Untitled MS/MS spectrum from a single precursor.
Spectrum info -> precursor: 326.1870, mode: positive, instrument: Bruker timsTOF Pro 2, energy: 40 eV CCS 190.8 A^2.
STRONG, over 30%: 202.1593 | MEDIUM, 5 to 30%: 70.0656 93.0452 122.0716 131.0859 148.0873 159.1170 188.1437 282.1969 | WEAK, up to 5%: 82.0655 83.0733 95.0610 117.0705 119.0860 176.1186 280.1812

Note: [M+H]+ assumed; M = 326.1870 - 1.0073 = 325.1797 Da.
With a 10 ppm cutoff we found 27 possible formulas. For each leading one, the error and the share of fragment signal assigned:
C16H24FN3O3 -1.4 ppm, 89%
C19H23N3O2 +2.1 ppm, 98%
C14H24ClN7 +4.8 ppm, 89%
C14H21F2N7 -9.0 ppm, 90%
C17H22F3N3 +9.7 ppm, 89%
The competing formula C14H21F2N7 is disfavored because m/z 282.1969, explained by C19H23N3O2 as C18H24N3+, is not a subformula ion of it.
Going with C19H23N3O2 here - most fragments fit it, +2.1 ppm off, RDBE 10.
Can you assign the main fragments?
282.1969 C18H24N3+, loss of carbon dioxide (CO2)
202.1593 C14H20N+, loss of C5H4N2O2
188.1437 C13H18N+, loss of C6H6N2O2
159.1170 C12H15+, loss of C7H9N3O2
148.0873 C8H10N3+, loss of C11H14O2
131.0859 C10H11+, loss of C9H13N3O2
122.0716 C6H8N3+, loss of C13H16O2
93.0452 C5H5N2+, loss of C14H19NO2
70.0656 C4H8N+, loss of C15H16N2O2
Conclusion: 5-{[4-(4-ethylphenyl)piperidin-1-yl]methyl}pyrazine-2-carboxylic acid, C19H23N3O2, C1(c2ccc(CC)cc2)CCN(Cc2cnc(C(=O)O)cn2)CC1.
